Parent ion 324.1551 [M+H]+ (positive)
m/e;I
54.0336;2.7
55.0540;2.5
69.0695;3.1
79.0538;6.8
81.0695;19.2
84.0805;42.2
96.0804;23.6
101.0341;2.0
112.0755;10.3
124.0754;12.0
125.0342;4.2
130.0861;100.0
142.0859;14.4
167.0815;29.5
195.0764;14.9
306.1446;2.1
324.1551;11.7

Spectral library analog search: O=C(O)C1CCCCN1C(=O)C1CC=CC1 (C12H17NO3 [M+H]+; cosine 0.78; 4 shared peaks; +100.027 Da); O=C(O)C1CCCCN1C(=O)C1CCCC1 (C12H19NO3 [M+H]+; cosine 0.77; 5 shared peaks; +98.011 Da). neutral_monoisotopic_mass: 323.1481. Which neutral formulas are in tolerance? C15H21N3O5 (-0.9 ppm), C11H17F4N7 (-1.0 ppm), C14H27FNO2PS (-1.8 ppm); 15 CHNOPSFCl formulas within 5 ppm. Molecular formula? C15H21N3O5. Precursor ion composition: C15H22N3O5+. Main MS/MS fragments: 195.0764 C9H11N2O3+; 167.0815 C8H11N2O2+; 142.0859 C7H12NO2+; 130.0861 C6H12NO2+; 124.0754 C7H10NO+; 96.0804 C6H10N+; 84.0805 C5H10N+; 81.0695 C6H9+. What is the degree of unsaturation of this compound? 7. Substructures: carboxylic acid, amide, imide, urea, pyrrolidine. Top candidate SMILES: CC1(C(=O)O)CCN(C(=O)C2CCC3(CC2)NC(=O)NC3=O)C1. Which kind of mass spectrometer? Orbitrap ID-X. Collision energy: stepped or merged NCE 20/30/60.
